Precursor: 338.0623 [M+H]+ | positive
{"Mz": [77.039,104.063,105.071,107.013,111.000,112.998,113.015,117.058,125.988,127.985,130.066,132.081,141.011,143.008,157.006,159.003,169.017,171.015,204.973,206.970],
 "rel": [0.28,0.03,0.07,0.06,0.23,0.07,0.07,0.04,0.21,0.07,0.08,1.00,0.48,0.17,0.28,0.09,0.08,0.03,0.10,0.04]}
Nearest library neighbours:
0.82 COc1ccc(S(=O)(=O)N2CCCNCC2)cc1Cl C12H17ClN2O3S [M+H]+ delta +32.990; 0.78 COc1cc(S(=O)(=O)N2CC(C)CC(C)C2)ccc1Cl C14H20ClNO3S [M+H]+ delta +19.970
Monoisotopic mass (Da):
337.0539
Formulas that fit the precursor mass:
C14H12F5NOS (-2.8 ppm), C16H16ClNO3S (+3.2 ppm), C7H21ClN5O2PS2 (-3.7 ppm), C14H12FN3O4S (+5.2 ppm), C13H12ClN5O4 (-8.2 ppm); 95 CHNOPSFCl formulas within 10 ppm
Which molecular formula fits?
C16H16ClNO3S
Which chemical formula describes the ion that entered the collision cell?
C16H17ClNO3S+
Groups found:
methoxy; sulfonamide; benzene ring; aryl chloride
Report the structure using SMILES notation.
c12ccccc1CN(S(=O)(=O)c1ccc(Cl)c(OC)c1)CC2
MS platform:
Bruker timsTOF Pro 2
Which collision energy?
40 eV
CCS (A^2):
173.8
